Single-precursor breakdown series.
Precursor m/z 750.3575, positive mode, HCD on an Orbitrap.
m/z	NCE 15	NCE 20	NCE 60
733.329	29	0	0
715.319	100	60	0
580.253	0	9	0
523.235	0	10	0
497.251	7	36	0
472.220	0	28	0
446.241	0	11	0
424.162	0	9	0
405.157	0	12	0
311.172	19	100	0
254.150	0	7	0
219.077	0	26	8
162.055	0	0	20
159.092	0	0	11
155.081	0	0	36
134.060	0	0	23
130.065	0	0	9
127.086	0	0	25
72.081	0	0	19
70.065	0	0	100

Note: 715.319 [C36H43N8O8+] is the top peak at low CE, replaced by 70.065 [C4H8N+] once the energy is high.
1. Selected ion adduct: [M+NH4]+
2. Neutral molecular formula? C36H44N8O9
3. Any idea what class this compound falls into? Organic acids and derivatives > Carboxylic acids and derivatives > Amino acids, peptides, and analogues
4. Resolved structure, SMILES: C1(C(O)c2ccc(O)cc2)NC(=O)CNC(=O)C(C(C)C)NC(=O)CNC(=O)C2CCCN2C(=O)C(Cc2c[nH]c3ccccc23)NC(=O)CNC1=O
